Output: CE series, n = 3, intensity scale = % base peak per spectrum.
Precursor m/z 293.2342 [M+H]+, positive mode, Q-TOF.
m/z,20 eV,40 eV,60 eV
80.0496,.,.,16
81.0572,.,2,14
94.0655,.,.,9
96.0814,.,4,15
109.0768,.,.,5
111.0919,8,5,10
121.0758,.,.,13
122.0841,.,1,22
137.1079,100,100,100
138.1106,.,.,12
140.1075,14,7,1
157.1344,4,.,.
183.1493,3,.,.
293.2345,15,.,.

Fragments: 140.1075 C8H14NO+, 137.1079 C8H13N2+, 122.0841 C7H10N2+, 121.0758 C7H9N2+, 111.0919 C6H11N2+, 96.0814 C6H10N+, 81.0572 C5H7N+, 80.0496 C5H6N+
Formula: C16H28N4O
Smiles: C1CC(CC(=O)NC(C)c2c(C)nn(C)c2C)CCN1C
